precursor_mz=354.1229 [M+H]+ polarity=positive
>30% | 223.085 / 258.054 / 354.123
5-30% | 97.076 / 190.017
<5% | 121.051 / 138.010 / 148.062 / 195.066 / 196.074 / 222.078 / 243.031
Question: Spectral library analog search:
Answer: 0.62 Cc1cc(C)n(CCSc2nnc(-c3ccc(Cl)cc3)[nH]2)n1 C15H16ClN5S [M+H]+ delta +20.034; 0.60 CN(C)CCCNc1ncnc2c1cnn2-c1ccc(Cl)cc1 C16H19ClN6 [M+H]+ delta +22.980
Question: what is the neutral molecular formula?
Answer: C17H16ClN7
Question: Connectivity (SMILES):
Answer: c1(Cl)ccc(Nc2nc(-n3nc(C)cc3C)nc3c2ncn3C)cc1
Question: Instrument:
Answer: Orbitrap ID-X
Question: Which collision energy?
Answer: merged NCE 15/20/45/60
